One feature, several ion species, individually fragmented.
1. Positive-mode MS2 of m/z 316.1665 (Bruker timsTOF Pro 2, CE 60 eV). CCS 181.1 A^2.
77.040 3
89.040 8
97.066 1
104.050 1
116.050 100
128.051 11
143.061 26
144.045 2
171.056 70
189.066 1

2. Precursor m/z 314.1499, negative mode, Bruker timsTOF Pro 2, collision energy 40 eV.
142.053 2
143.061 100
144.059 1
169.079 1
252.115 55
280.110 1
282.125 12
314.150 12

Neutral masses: 315.1592 from 316.1665 as [M+H]+; 315.1572 from 314.1499 as [M-H]-.
State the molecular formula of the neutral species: C17H21N3O3. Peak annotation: from the [M+H]+ precursor, 171.056 C10H7N2O+; 143.061 C9H7N2+; 128.051 C9H6N+. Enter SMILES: COC1(CNC(=O)c2c[nH]c(-c3ccccc3)n2)CCOCC1. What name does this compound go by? N-[(4-methoxyoxan-4-yl)methyl]-2-phenyl-1H-imidazole-4-carboxamide.
